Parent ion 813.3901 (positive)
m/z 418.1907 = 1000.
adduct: [2M+Na]+
neutral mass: 395.2009
formula: C23H26FN3O2
instrument: Bruker timsTOF Pro 2
collision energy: 20/40/60 eV combined
ccs: 269.4
